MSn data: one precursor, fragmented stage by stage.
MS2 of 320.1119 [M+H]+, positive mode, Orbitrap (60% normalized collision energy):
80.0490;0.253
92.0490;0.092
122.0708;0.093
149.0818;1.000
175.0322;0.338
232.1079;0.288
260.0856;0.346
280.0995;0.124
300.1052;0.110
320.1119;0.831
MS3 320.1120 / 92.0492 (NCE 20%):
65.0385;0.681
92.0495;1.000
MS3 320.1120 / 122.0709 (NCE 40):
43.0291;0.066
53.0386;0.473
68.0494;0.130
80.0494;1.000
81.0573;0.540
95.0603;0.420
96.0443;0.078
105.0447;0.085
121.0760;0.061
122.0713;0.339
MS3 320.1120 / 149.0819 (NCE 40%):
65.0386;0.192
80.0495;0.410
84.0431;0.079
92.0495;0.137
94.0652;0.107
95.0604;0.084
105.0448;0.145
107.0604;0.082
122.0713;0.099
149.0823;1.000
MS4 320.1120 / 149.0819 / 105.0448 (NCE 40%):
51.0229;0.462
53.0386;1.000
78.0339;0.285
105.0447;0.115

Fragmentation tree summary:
C15H13F3N5+, minus C9H7F3N4 gives C6H6N+
FORMULA: C15H12F3N5
NAME: N-(3-(trifluoromethyl)phenyl)-6,7-dihydro-5H-cyclopenta(d)(1,2,4)triazolo(1,5-a)pyrimidin-8-amine
SMILES: FC(F)(F)c1cccc(Nc2c3c(nc4ncnn24)CCC3)c1
